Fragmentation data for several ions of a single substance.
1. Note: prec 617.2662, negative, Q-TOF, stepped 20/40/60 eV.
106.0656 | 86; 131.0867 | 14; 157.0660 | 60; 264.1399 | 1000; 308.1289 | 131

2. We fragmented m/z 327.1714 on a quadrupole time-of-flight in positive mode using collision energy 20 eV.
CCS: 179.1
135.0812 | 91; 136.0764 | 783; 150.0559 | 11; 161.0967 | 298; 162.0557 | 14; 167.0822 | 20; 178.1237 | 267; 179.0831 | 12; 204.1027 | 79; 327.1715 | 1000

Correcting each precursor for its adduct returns 309.1367 from 617.2662 as [2M-H]-, 309.1376 from 327.1714 as [M+NH4]+.
Question: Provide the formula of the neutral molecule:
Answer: C19H19NO3
Question: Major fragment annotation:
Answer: from the [2M-H]- precursor, 308.1289 C19H18NO3-, 264.1399 C18H18NO-, 157.0660 C11H9O-, 106.0656 C7H8N-
Question: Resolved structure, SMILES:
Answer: c1(C)ccccc1C1CC1C(=O)Nc1cccc(CC(=O)O)c1
